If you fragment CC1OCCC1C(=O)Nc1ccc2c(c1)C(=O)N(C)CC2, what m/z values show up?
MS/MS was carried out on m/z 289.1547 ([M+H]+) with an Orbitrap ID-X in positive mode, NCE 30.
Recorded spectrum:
strong (>30%): 177.1021 [C10H13N2O+] 203.0813 [C11H11N2O2+]
medium (5-30%): 69.0333 [C4H5O+] 271.1439 [C16H19N2O2+] 175.0865 [C10H11N2O+] 289.1546 [C16H21N2O3+]
weak (<5%): 203.1173 [C12H15N2O+] 69.0697 [C5H9+] 120.0806 [C8H10N+] 229.0970 [C13H13N2O2+] 245.1284 [C14H17N2O2+] 146.0599 [C9H8NO+]
